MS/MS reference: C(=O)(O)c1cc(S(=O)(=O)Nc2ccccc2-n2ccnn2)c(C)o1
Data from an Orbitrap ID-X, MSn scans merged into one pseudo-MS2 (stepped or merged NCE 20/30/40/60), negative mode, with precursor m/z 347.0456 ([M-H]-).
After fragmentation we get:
m/z (Th)   Rel. Int.
---------------------
81.0344    1.00
131.0614   0.58
347.0452   0.56
144.9961   0.42
63.0239    0.26
130.0537   0.16
125.0240   0.14
303.0554   0.10
41.0031    0.08
97.0293    0.06
183.0922   0.06
65.0031    0.05
181.0767   0.04
169.0766   0.03
201.0776   0.03
79.0189    0.03
